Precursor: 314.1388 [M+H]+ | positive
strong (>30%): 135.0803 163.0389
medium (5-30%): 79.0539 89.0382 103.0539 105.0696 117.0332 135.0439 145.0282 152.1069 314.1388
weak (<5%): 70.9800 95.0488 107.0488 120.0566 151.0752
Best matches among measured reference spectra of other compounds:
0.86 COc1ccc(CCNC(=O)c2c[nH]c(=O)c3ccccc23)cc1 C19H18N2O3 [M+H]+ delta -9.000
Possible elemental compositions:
C9H21FN5O4P (0.0 ppm), C18H19NO4 (+0.4 ppm), C8H17F2N7O4 (+1.6 ppm), C13H22F3NO2S (-2.6 ppm); 18 CHNOPSFCl formulas within 5 ppm
Formula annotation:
C18H19NO4
Characteristic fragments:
163.0389 = caffeoyl acylium, 107.0488 = hydroxybenzyl
In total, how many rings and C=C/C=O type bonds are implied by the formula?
10
Structural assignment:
COc1ccc(CCNC(=O)C=Cc2ccc(O)c(O)c2)cc1
So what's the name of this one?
N-Caffeoyl O-methyltyramine
MS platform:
Orbitrap ID-X
Energy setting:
stepped or merged NCE 20/30/60
